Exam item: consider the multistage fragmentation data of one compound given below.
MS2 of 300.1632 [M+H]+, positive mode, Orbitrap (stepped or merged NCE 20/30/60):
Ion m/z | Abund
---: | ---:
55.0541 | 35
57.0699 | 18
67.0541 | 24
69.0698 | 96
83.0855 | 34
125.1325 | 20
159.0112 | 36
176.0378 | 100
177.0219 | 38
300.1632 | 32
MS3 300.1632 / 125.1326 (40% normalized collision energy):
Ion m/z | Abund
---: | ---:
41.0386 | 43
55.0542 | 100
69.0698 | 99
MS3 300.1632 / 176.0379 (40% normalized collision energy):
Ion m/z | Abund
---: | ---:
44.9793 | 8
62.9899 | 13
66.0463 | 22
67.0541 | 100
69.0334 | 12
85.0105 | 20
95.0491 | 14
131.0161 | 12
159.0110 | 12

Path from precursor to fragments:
C15H26NO3S+, minus C6H9NO3S gives C9H17+
C15H26NO3S+, minus C9H16 gives C6H10NO3S+
formula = C15H25NO3S
smiles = CCC(NC(=O)CC1C=CS(=O)(=O)C1)C1CCCCC1
